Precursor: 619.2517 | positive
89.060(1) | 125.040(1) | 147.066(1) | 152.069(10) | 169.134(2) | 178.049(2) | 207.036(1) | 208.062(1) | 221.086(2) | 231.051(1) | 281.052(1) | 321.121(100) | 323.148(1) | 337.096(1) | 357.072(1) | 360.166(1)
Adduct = [2M+Na]+
Formula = C17H18N2O3
Smiles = c1(C(=O)NC2CCCC2C(=O)O)ccc(-c2ccccc2)[nH]1
Instrument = Bruker timsTOF Pro 2
Collision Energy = 40 eV
Ccs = 235.4
